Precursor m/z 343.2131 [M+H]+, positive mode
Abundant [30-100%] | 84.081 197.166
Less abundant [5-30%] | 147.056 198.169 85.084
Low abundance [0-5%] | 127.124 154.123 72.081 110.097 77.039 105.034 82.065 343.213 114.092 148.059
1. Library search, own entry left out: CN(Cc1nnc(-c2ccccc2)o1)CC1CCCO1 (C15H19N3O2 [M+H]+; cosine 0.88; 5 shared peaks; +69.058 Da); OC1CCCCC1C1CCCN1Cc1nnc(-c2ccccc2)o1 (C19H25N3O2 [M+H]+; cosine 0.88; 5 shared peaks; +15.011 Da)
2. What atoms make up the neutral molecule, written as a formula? C19H26N4O2
3. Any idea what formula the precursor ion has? C19H27N4O2+
4. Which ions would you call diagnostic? 84.081 = tetrahydropyridinium (piperidine type), 77.039 = phenyl
5. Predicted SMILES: O=C(C(C)C)N1CCC(NC(C)c2nnc(-c3ccccc3)o2)CC1
6. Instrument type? Bruker timsTOF Pro 2
7. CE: 20/40/60 eV combined
8. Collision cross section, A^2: 185.4
